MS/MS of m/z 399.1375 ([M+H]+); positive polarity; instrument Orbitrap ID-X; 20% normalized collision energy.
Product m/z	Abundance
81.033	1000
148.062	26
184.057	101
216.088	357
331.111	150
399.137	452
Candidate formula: C19H16F2N6O2
Q: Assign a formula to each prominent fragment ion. 331.111 C15H13F2N6O+; 216.088 C10H10N5O+; 184.057 C9H8F2NO+; 81.033 C5H5O+
Output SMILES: O=C(NCCn1ncc2c(NCc3ccco3)ncnc21)c1ccc(F)cc1F
